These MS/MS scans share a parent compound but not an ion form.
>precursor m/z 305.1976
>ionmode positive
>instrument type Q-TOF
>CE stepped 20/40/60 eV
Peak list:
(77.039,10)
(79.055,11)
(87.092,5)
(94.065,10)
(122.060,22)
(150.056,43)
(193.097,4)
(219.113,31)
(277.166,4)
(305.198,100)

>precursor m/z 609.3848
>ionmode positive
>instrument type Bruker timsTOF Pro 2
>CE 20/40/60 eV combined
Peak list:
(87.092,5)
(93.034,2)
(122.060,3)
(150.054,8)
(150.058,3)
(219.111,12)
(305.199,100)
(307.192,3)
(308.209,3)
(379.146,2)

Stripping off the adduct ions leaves 304.1903 from 305.1976 as [M+H]+; 304.1888 from 609.3848 as [2M+H]+.
- Which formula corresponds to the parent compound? C16H24N4O2
- Can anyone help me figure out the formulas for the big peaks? from the [M+H]+ precursor, 219.113 C12H15N2O2+, 150.056 C8H8NO2+, 122.060 C7H8NO+, 94.065 C6H8N+, 79.055 C6H7+
- Output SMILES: CCc1cc(C(=O)N2CCC(N3CCNCC3)C2)cc(=O)[nH]1
